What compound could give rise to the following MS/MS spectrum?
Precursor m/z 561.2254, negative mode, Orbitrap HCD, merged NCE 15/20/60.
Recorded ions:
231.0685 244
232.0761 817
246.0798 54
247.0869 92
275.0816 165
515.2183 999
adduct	[M+HCOO]-
formula	C31H28N6O2
smiles	Cn1cnc(Cn2ccc3ccc(CNCc4[nH]c5ccccc5c4C4NC(=O)c5ccc(O)cc54)cc32)c1
